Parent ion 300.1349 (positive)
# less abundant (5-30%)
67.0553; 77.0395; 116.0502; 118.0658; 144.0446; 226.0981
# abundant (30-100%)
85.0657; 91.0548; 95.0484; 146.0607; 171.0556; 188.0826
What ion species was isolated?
[M+H]+
Neutral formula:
C16H17N3O3
Q: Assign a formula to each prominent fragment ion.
226.0981 C13H12N3O+; 188.0826 C10H10N3O+; 171.0556 C10H7N2O+; 95.0484 C6H7O+; 85.0657 C5H9O+; 77.0395 C6H5+; 67.0553 C5H7+
Diagnostic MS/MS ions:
77.0395 = phenyl
Which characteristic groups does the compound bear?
amide, benzene ring, pyrimidine
What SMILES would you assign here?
O=C(Nc1ncc(Oc2ccccc2)cn1)C1CCCCO1
What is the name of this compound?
N-(5-phenoxypyrimidin-2-yl)oxane-2-carboxamide
Instrument:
Bruker timsTOF Pro 2
Collision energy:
60 eV
Collision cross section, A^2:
173.6
